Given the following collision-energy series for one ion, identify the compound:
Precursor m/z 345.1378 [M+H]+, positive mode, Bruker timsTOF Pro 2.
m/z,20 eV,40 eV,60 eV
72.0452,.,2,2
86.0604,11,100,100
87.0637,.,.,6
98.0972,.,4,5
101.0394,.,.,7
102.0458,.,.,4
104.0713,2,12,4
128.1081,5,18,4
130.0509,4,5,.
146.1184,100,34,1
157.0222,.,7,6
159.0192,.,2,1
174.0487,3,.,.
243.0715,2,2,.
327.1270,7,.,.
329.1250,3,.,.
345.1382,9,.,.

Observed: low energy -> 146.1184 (C7H16NO2+) base peak; high energy -> 86.0604 (C4H8NO+) base peak.
fragments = 146.1184 C7H16NO2+, 128.1081 C7H14NO+, 86.0604 C4H8NO+
formula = C16H22ClFN2O3
name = N-[2-(2-chloro-6-fluorophenyl)ethyl]-3-(2-hydroxypropyl)morpholine-4-carboxamide
smiles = CC(O)CC1COCCN1C(=O)NCCc1c(F)cccc1Cl
